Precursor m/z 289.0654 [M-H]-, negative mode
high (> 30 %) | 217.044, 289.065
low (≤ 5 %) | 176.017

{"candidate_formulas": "C14H14N2O3S (+0.6 ppm), C11H18ClF3OS (+2.7 ppm), C15H7FN6 (+3.6 ppm), C8H17Cl2FN4O2 (+4.9 ppm), C11H16Cl2N4O (+8.8 ppm); 57 CHNOPSFCl formulas within 10 ppm", "formula": "C14H14N2O3S", "groups": "carboxylic acid, amide, benzene ring, thiazole", "smiles": "Cc1nc(-c2cccc(C(=O)NCCC(=O)O)c2)cs1", "instrument": "Bruker timsTOF Pro 2", "collision_energy": "20/40/60 eV combined", "ccs": "175.2"}
